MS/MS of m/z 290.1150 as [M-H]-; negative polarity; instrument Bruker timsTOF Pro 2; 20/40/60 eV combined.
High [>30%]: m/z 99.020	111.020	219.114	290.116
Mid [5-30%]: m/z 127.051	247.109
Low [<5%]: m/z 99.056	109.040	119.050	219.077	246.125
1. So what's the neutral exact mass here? 291.1219
2. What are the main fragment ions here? 219.114 C12H15N2O2-; 111.020 C4H3N2O2-; 99.020 C3H3N2O2-
3. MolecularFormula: C14H17N3O4
4. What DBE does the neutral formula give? 8
5. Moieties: amide, imide, urea, furan
6. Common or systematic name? 3-(2,5-dioxoimidazolidin-4-yl)-N-(4,5,6,7-tetrahydro-1-benzofuran-4-yl)propanamide
7. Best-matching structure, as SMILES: O=C(CCC1NC(=O)NC1=O)NC1CCCc2occc21
